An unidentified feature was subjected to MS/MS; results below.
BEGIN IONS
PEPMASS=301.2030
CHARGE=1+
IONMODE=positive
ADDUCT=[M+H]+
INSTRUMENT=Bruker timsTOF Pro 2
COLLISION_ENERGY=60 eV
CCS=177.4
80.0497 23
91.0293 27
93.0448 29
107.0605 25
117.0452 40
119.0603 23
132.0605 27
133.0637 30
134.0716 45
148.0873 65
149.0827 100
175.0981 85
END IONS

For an [M+H]+ ion, the uncharged species has mass 301.2030 - 1.0073 = 300.1957 Da.
Filtering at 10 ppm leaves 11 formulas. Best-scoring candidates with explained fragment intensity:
C17H24N4O +2.4 ppm, 95%
C15H29N2O2P -3.1 ppm, 47%
C10H21FN10 +7.5 ppm, 71%
C14H28N4OS -8.9 ppm, 20%
Assigned: C17H24N4O; ppm error +2.4; rings + double bonds 8.
With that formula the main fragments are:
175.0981 C9H11N4+, loss of C8H14O
149.0827 C7H9N4+, loss of C10H16O
148.0873 C8H10N3+, loss of C9H15NO
134.0716 C7H8N3+, loss of C10H17NO
119.0603 C7H7N2+, loss of C10H18N2O
117.0452 C7H5N2+, loss of C10H20N2O
107.0605 C6H7N2+, loss of C11H18N2O
Bond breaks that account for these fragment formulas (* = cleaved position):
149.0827 *N(*)c1nnc(C)c(C)c1C#N
134.0716 *c1nnc(C)c(C)c1C#N
107.0605 *c1nnc(C)c(C)c1*
The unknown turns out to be 3-(2-cyclohexylmorpholin-4-yl)-5,6-dimethylpyridazine-4-carbonitrile; its formula is C17H24N4O and its SMILES is Cc1nnc(N2CCOC(C3CCCCC3)C2)c(C#N)c1C.
